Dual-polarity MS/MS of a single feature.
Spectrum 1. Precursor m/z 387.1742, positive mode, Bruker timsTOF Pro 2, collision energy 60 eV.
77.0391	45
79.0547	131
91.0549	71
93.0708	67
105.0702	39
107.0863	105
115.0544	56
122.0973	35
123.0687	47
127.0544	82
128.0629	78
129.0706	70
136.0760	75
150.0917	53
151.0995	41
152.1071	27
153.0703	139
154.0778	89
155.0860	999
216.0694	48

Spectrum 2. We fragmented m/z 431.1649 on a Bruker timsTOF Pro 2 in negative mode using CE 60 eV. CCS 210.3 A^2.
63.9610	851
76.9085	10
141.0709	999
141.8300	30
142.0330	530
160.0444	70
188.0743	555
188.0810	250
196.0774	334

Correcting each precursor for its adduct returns 386.1669 from 387.1742 as [M+H]+, 386.1667 from 431.1649 as [M+HCOO]-.
formula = C21H26N2O3S
fragments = from the [M+H]+ precursor, 155.0860 C12H11+, 154.0778 C12H10+, 153.0703 C12H9+, 107.0863 C8H11+, 79.0547 C6H7+
smiles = Cc1ccc(CNC(=O)N2CCCC3(CCS(=O)(=O)C3)C2)c2ccccc12
name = N-[(4-methylnaphthalen-1-yl)methyl]-2,2-dioxo-2lambda6-thia-7-azaspiro[4.5]decane-7-carboxamide
